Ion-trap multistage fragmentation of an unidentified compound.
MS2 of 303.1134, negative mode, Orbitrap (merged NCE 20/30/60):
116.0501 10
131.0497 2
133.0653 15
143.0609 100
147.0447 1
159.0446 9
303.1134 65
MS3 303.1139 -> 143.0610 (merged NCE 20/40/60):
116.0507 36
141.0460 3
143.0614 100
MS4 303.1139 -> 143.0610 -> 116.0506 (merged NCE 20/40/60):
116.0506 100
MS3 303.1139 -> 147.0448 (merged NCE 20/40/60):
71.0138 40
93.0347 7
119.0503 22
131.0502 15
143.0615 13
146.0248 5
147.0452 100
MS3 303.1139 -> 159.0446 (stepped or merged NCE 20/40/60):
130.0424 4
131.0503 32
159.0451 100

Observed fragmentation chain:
C19H15N2O2- -(C10H8O2)-> C9H7N2- -(CHN)-> C8H6N-
C19H15N2O2- -(C10H8N2)-> C9H7O2-
C19H15N2O2- -(C9H8N2)-> C10H7O2-
Adduct: [M-H]-. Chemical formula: C19H16N2O2. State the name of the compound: N-(quinolin-3-yl)-3,4-dihydro-2H-1-benzopyran-4-carboxamide. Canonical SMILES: O=C(Nc1cnc2ccccc2c1)C1CCOc2ccccc21.
